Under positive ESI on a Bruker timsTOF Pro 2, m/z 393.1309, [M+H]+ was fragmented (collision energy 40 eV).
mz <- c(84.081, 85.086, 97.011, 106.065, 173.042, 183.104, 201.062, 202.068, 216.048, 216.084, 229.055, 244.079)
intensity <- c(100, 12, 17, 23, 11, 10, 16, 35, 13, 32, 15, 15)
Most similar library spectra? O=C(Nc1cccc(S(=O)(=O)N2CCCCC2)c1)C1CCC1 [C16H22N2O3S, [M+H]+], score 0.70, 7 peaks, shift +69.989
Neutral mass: 392.1228
Determine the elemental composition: C19H24N2O3S2
Molecular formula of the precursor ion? C19H25N2O3S2+
Fragment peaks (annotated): 216.084 C13H14NS+; 202.068 C12H12NS+; 84.081 C5H10N+
SMILES: Cc1ccc(S(=O)(=O)N2CCCCC2)cc1NC(=O)CCc1ccsc1
